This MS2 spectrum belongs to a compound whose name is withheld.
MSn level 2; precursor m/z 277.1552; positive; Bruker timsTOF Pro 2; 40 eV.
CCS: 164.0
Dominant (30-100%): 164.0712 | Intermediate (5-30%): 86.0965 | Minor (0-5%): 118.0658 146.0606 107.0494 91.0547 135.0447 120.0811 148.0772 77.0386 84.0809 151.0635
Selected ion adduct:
[M+H]+
Which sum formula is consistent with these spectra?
C15H20N2O3
Functional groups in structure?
amide, methoxy, benzene ring
Substance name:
3-acetamido-N-[1-(3-methoxyphenyl)cyclopropyl]propanamide
Canonical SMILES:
CC(=O)NCCC(=O)NC1(c2cccc(OC)c2)CC1
